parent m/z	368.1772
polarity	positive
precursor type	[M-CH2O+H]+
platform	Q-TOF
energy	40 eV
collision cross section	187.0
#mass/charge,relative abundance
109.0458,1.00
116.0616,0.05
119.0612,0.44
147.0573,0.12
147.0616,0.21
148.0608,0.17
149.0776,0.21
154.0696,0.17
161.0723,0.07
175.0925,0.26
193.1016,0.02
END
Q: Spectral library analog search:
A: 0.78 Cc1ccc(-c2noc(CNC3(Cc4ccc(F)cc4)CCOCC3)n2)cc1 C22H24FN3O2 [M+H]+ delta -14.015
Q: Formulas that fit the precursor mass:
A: C22H24FN3O3 (+0.8 ppm), C20H21F2N7 (-5.4 ppm), C12H28ClN9O2S (+7.5 ppm), C18H28N3O5P (+9.6 ppm); 87 CHNOPSFCl formulas within 10 ppm
Q: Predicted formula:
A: C22H24FN3O3
Q: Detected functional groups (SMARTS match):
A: methoxy; secondary amine; benzene ring; aryl fluoride
Q: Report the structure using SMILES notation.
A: COc1ccc(-c2noc(CNC3(Cc4ccc(F)cc4)CCOCC3)n2)cc1
Q: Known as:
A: 4-[(4-fluorophenyl)methyl]-N-{[3-(4-methoxyphenyl)-1,2,4-oxadiazol-5-yl]methyl}oxan-4-amine
